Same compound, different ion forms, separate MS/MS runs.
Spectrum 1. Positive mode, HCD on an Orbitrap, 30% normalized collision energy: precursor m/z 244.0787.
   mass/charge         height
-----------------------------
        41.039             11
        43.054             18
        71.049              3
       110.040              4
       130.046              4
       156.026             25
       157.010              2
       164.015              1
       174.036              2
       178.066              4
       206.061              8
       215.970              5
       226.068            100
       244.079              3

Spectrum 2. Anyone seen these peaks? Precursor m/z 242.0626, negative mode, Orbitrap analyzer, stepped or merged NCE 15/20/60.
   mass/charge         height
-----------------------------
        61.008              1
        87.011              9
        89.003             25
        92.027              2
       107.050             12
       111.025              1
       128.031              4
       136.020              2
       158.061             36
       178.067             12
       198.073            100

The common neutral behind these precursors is 243.0714 from 244.0787 as [M+H]+, 243.0699 from 242.0626 as [M-H]-.
Question: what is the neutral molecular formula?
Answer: C11H11F2NO3
Question: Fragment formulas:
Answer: from the [M-H]- precursor, 198.073 C10H10F2NO-; 178.067 C10H9FNO-; 158.061 C10H8NO-; 128.031 C6H4F2N-
Question: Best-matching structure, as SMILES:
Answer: CC(C)C(=O)Nc1cc(C(=O)O)c(F)cc1F
